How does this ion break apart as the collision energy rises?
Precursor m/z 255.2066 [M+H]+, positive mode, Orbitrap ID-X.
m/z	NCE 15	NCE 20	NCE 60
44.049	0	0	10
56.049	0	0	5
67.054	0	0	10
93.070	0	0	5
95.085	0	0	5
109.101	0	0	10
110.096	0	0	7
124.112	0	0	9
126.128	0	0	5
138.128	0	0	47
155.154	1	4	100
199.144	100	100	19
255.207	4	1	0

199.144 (C10H19N2O2+) dominates at low energy and 155.154 (C9H19N2+) at high energy.
Deduce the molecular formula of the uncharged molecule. C14H26N2O2
Suggested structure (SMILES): CC(C)(C)OC(=O)N1CCC2(CCCNC2)CC1
